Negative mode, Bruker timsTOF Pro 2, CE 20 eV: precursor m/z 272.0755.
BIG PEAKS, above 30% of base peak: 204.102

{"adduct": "[M-H]-", "formula": "C12H16FNO3S", "rdbe": "5", "smiles": "O=S(=O)(Cc1ccccc1F)NCC1(CO)CC1", "name": "1-(2-fluorophenyl)-N-{[1-(hydroxymethyl)cyclopropyl]methyl}methanesulfonamide"}
